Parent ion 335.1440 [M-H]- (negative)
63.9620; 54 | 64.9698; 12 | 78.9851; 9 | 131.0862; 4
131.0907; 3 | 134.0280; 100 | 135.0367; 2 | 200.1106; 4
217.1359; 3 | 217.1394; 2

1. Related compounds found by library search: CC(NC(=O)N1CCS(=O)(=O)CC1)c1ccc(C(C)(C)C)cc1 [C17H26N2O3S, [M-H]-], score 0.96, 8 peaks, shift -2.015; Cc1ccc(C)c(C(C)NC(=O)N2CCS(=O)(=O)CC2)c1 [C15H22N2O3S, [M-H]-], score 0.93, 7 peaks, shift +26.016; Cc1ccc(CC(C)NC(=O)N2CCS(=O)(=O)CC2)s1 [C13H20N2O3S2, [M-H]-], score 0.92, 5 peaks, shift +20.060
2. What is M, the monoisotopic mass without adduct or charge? 336.1508
3. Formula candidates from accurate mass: C17H24N2O3S (+1.5 ppm), C15H26F2N2S2 (+2.2 ppm), C16H29ClO3S (-3.9 ppm), C12H25ClN6OS (+4.1 ppm), C18H17FN6 (+4.2 ppm); 51 CHNOPSFCl formulas within 10 ppm
4. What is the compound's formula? C17H24N2O3S
5. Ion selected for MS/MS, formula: C17H23N2O3S-
6. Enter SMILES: CC(NC(=O)N1CCS(=O)(=O)CC1)c1ccc2c(c1)CCCC2
7. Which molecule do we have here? 1,1-dioxo-N-[1-(5,6,7,8-tetrahydronaphthalen-2-yl)ethyl]-1lambda6-thiomorpholine-4-carboxamide
8. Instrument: Bruker timsTOF Pro 2
9. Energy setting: 40 eV
10. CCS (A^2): 185.5
